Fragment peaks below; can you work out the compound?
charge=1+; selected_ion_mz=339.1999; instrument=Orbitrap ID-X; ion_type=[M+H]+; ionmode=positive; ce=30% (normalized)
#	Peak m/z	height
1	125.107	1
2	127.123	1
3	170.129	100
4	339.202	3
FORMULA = C14H25F3N4O2
SMILES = FC(F)(F)C1(O)CCN(C(=O)NCC2CN(C)CCN2C)CC1
